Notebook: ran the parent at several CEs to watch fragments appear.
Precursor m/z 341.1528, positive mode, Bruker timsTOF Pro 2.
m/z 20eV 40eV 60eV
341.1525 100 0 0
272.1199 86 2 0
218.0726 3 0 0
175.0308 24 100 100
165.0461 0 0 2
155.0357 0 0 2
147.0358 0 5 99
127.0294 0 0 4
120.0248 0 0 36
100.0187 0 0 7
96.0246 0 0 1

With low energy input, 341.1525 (C17H18FN6O+) is the prominent product ion; with high energy input, 175.0308 (C9H4FN2O+) is.
Adduct: [M+H]+
Fragments: 272.1199 C15H15FN3O+, 175.0308 C9H4FN2O+, 147.0358 C8H4FN2+
Formula: C17H17FN6O
Smiles: O=C(c1cc2nccnc2cc1F)N1CCCC(Cn2cncn2)C1
